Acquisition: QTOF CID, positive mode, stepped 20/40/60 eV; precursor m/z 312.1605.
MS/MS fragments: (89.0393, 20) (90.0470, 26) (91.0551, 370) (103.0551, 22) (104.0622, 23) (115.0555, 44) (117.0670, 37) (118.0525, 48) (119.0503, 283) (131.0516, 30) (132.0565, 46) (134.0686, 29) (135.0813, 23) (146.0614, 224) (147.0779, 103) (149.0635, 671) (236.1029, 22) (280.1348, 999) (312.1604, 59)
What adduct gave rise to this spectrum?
[M+H]+
Elemental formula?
C19H21NO3
Write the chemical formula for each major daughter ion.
280.1348 C18H18NO2+; 146.0614 C9H8NO+; 132.0565 C9H8O+; 119.0503 C8H7O+; 91.0551 C7H7+
What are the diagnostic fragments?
91.0551 = benzyl/tropylium
Any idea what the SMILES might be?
COCc1ccccc1C(=O)N1CCc2cccc(OC)c2C1
Q: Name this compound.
8-methoxy-2-[2-(methoxymethyl)benzoyl]-1,2,3,4-tetrahydroisoquinoline
